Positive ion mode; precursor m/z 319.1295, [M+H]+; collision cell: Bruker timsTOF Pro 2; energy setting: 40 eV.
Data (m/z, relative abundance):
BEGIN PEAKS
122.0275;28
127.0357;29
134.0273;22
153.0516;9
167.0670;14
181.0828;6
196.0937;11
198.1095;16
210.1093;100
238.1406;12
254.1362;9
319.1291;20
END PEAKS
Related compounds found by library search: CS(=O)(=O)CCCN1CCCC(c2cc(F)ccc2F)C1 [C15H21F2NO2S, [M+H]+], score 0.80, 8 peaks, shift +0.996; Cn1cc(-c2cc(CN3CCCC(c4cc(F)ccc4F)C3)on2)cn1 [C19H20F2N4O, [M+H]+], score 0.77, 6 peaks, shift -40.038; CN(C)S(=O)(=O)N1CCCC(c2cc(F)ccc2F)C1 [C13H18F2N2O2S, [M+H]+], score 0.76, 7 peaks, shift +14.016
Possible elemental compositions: C14H20F2N2O2S (+2.7 ppm), C9H16ClFN10 (-3.1 ppm), C11H19ClF4N4 (-3.8 ppm), C10H23ClN2O7 (+8.9 ppm), C14H17F3N2O3 (+9.7 ppm); 56 CHNOPSFCl formulas within 10 ppm
Best-fit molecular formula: C14H20F2N2O2S
Annotation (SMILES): NS(=O)(=O)CCCN1CCCC(c2cc(F)ccc2F)C1
